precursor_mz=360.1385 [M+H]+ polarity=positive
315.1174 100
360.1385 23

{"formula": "C18H21N3O3S", "neutral_losses": "CH3NO (formamide (or NH3 + CO)) to 315.1174", "smiles": "C(CN1CCc2ccccc2C1C(N)=O)NS(=O)(=O)c1ccccc1", "instrument": "Bruker timsTOF Pro 2", "collision_energy": "20 eV", "ccs": "182.5"}
